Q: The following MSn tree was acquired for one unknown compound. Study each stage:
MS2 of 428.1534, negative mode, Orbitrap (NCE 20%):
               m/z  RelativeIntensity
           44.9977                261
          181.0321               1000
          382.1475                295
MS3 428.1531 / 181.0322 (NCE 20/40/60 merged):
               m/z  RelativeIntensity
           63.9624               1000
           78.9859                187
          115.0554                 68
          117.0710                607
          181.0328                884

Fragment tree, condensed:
C23H26NO5S-, minus C14H17NO3 gives C9H9O2S-
1. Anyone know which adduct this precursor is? [M+HCOO]-
2. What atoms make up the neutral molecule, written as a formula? C22H25NO3S
3. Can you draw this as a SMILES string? C1CCCC1(NC(=O)C1CCS(=O)(=O)c2ccccc21)c1cccc(C)c1
